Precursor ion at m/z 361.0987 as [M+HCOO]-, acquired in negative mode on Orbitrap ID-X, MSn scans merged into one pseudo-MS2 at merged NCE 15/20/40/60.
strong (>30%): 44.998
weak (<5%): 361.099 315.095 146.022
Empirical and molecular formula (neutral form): C14H21ClN2O2S
Double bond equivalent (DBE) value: 5
Molecular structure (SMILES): CC1(C)CC(NC(=O)NCCc2ccc(Cl)s2)CCO1
